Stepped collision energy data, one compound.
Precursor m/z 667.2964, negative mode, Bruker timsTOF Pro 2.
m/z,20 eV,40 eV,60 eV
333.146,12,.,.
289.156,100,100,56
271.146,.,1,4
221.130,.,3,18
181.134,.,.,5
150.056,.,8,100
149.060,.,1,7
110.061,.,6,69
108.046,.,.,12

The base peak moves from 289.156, C16H21N2O3-, at the lowest energy to 150.056, C8H8NO2-, at the highest.
- What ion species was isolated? [2M-H]-
- Main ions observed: 333.146 C17H21N2O5-; 289.156 C16H21N2O3-; 221.130 C12H17N2O2-; 150.056 C8H8NO2-; 110.061 C6H8NO-; 108.046 C6H6NO-
- Which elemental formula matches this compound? C17H22N2O5
- Molecular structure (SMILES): CC1(C)CN(C(=O)C2CC2)CCN1C(=O)c1ccoc1CC(=O)O
